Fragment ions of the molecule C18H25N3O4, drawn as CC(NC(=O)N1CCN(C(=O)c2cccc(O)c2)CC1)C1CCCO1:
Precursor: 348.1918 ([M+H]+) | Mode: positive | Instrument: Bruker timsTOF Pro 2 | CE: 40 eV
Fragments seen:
mass/charge;Abundance
121.0291;1.00
93.0341;0.08
207.1135;0.06
164.0711;0.02
Ion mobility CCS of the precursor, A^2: 182.4
